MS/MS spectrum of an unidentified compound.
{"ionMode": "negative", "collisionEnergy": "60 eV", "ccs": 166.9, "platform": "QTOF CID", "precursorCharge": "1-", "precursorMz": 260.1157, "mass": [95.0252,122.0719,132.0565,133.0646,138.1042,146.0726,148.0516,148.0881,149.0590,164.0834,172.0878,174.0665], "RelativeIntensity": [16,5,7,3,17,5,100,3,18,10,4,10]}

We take [M-H]-, so the intact neutral weighs 260.1157 + 1.0073 = 261.1230 Da.
Entry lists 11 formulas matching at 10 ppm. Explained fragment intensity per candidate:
C12H15N5O2 +1.5 ppm, 100%
C7H18F3N5S -2.0 ppm, 59%
C9H16FN5O3 -2.8 ppm, 39%
C10H20N3O3P -4.8 ppm, 36%
C7H16ClN9 +4.8 ppm, 80%
C12H15N5O2 is favoured by the fragmentation data (+1.5 ppm; RDBE 8).
Can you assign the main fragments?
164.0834 C8H10N3O-, loss of C4H4N2O
148.0881 C8H10N3-, loss of C4H4N2O2
148.0516 C7H6N3O-, loss of C5H8N2O
146.0726 C8H8N3-, loss of C4H6N2O2
138.1042 C7H12N3-, loss of C5H2N2O2
132.0565 C7H6N3-, loss of C5H8N2O2
122.0719 C6H8N3-, loss of C6H6N2O2
95.0252 C4H3N2O-, loss of C8H11N3O
Verdict: CC(C)(C)c1cc(NC(=O)c2ccc(=O)[nH]n2)[nH]n1 (formula C12H15N5O2).
